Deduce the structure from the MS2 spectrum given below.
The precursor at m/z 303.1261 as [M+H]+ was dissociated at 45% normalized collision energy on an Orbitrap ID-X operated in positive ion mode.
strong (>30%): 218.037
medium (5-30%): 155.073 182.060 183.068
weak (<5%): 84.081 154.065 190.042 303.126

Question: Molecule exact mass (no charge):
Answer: 302.1186
Question: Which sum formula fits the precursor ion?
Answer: C17H20ClN2O+
Question: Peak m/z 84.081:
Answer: C5H10N+
Question: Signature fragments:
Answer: 84.081 = tetrahydropyridinium (piperidine type)
Question: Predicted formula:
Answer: C17H19ClN2O
Question: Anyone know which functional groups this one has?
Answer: tertiary amine, benzene ring, pyridine, piperidine, aryl chloride
Question: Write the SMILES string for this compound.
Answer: Clc1ccccc1Oc1ncccc1CN1CCCCC1
